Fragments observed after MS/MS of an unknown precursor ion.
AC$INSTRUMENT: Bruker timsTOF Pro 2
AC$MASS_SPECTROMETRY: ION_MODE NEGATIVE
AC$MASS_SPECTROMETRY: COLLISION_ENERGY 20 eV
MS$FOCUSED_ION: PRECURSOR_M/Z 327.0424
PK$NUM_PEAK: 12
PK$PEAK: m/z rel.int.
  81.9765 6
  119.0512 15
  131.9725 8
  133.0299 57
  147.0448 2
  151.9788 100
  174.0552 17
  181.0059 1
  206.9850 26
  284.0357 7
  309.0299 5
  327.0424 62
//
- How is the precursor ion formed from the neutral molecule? [M-H]-
- Formula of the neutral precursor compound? C14H11F3N2O2S
- Proposed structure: O=C(NCc1nc(C(F)(F)F)cs1)C1COc2ccccc21
